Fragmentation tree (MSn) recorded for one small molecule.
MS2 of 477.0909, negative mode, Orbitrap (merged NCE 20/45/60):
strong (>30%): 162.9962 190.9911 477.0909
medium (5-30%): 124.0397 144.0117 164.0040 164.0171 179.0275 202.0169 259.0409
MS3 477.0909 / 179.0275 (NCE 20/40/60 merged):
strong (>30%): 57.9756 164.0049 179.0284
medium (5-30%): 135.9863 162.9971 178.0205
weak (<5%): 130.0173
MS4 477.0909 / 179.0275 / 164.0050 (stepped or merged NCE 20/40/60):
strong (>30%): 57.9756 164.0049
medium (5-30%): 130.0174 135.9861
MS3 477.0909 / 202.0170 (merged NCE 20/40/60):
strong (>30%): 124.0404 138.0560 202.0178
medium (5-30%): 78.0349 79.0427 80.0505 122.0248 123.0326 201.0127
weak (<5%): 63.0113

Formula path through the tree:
C20H21N4O6S2-, minus C12H14N2O5S gives C8H7N2OS-, minus CH3 gives C7H4N2OS-
C20H21N4O6S2-, minus C13H13N3O2S gives C7H8NO4S-
What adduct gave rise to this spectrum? [M-H]-
Which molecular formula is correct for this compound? C20H22N4O6S2
Structure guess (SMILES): COC(=O)c1cc(S(=O)(=O)N2CCCC2C(=O)Nc2nc3ccc(OC)cc3s2)cn1C
